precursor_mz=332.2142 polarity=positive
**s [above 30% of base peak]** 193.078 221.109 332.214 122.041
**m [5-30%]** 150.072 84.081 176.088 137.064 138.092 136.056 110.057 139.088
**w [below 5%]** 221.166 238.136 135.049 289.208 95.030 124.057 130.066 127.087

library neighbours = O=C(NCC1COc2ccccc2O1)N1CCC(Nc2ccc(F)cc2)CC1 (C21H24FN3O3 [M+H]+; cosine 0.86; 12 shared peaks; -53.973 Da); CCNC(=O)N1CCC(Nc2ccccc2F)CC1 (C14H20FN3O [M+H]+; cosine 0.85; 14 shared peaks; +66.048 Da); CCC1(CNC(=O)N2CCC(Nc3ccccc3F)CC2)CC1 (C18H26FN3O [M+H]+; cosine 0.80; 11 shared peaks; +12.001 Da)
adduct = [M+H]+
candidate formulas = C21H30ClN (+0.7 ppm), C19H26FN3O (+2.8 ppm), C11H25N9O3 (-3.4 ppm), C9H24F3N9O (+4.0 ppm); 17 CHNOPSFCl formulas within 10 ppm
formula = C19H26FN3O
diagnostic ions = 84.081 = tetrahydropyridinium (piperidine type)
groups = aniline nitrogen, urea, benzene ring, piperidine, aryl fluoride
name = N-({[1,1'-bi(cyclopropane)]-1-yl}methyl)-4-[(2-fluorophenyl)amino]piperidine-1-carboxamide
smiles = c1cccc(F)c1NC1CCN(C(=O)NCC2(C3CC3)CC2)CC1
instrument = Bruker timsTOF Pro 2
collision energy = stepped 20/40/60 eV
ccs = 181.4
